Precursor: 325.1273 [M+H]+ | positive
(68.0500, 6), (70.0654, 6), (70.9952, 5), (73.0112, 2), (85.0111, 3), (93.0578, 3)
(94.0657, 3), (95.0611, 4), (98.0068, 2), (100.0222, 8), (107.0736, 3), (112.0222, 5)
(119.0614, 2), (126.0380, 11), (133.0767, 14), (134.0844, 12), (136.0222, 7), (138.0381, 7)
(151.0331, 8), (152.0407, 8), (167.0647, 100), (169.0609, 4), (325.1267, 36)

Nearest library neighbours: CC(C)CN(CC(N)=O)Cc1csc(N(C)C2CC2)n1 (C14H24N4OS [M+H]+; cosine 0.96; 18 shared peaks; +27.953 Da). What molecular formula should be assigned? C13H20N6S2. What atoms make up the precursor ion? C13H21N6S2+. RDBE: 7. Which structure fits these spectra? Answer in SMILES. n1nc(SCc2csc(N(C)C3CC3)n2)n(C(C)C)c1N. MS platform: Bruker timsTOF Pro 2. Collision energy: 20/40/60 eV combined. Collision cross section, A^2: 173.2.
